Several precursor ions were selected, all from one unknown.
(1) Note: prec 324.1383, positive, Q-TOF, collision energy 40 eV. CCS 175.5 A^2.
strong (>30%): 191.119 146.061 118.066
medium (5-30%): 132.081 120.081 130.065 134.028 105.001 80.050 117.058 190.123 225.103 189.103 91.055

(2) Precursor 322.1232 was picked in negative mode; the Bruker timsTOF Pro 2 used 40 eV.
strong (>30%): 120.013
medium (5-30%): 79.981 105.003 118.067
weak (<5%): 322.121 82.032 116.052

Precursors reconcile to 323.1310 from 324.1383 as [M+H]+, 323.1305 from 322.1232 as [M-H]-.
Question: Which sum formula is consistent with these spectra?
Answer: C15H21N3O3S
Question: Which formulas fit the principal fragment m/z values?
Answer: from the [M+H]+ precursor, 191.119 C11H15N2O+; 146.061 C9H8NO+; 132.081 C9H10N+; 120.081 C8H10N+; 118.066 C8H8N+
Question: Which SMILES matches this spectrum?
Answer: CCN1C(=O)CC(CNS(=O)(=O)C2CC2)C1c1cccnc1
